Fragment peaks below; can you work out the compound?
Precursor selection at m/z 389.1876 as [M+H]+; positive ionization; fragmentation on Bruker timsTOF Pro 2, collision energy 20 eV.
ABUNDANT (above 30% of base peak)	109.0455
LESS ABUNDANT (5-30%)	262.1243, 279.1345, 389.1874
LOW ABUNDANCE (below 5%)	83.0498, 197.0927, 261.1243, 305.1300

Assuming [M+H]+, what neutral mass results? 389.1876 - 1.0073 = 388.1803 Da.
10 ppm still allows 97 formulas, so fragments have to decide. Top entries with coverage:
C14H25FN8O2S -0.5 ppm, 100%
C21H25FN2O4 +1.3 ppm, 100%
C11H23F3N8O4 +2.3 ppm, 100%
C11H23F3N8O4 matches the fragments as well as C21H25FN2O4; still, the formula is C21H25FN2O4 (+1.3 ppm, RDBE 10).
My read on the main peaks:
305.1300 C16H18FN2O3+, loss of C5H8O
279.1345 C14H19N2O4+, loss of C7H7F
109.0455 C7H6F+, loss of C14H20N2O4; fluorobenzyl
Best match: O=C(c1coc(C2CCOCC2)n1)N(Cc1ccc(F)cc1)C1CCOCC1 [C21H25FN2O4]
